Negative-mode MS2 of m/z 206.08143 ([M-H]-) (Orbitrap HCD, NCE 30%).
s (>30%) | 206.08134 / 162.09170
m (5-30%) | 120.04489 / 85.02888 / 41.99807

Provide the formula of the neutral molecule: C11H13NO3. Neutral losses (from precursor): CO2 (carbon dioxide) to 162.09170. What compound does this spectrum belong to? N-benzoyl-2-methylalanine. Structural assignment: c1ccccc1C(=O)NC(C)(C)C(=O)O.
